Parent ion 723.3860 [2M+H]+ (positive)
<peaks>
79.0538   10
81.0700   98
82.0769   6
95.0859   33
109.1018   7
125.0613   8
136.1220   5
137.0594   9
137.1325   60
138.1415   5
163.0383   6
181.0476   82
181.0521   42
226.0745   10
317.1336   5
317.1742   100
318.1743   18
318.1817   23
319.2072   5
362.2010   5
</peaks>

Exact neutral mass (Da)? 361.1889
Which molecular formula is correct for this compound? C20H27NO5
Peak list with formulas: 317.1742 C19H25O4+; 181.0476 C9H9O4+; 137.1325 C10H17+; 95.0859 C7H11+; 81.0700 C6H9+
Please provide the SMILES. COc1cc(C(=O)OC2CC3CC(C2C)C3(C)C)ccc1OCC(N)=O
MS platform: Bruker timsTOF Pro 2
Energy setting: 60 eV
Collision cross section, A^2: 278.2
